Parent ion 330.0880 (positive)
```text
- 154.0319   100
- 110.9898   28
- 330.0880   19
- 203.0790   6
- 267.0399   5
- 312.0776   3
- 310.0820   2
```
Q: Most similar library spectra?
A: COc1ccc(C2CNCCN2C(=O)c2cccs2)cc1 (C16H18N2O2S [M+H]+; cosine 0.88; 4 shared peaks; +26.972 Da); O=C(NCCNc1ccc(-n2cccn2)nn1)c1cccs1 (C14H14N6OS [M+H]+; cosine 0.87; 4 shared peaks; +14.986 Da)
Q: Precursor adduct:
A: [M+H]+
Q: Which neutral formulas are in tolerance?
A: C14H14F3N3OS (-0.7 ppm), C16H12FN3O4 (-1.4 ppm), C11H21ClFN3OS2 (+2.6 ppm), C9H17F2N5O2S2 (+4.7 ppm); 38 CHNOPSFCl formulas within 5 ppm
Q: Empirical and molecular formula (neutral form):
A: C14H14F3N3OS
Q: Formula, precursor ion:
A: C14H15F3N3OS+
Q: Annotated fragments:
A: 312.0776 C14H13F3N3S+, 267.0399 C12H9F2N2OS+, 203.0790 C9H10F3N2+, 154.0319 C7H8NOS+, 110.9898 C5H3OS+
Q: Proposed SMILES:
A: c1sccc1C(=O)NCCn1nc(C(F)(F)F)cc1C1CC1
Q: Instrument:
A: Orbitrap ID-X
Q: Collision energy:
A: 20% (normalized)
